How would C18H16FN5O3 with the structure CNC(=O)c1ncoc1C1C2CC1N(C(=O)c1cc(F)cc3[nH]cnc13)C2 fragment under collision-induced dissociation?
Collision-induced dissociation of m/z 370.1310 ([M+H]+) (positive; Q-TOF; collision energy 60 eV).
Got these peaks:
**over 30%** 135.036 / 163.032
**5 to 30%** 78.034 / 104.050 / 106.030 / 108.025 / 134.024
**up to 5%** 77.039 / 80.050 / 81.014 / 93.034 / 160.039
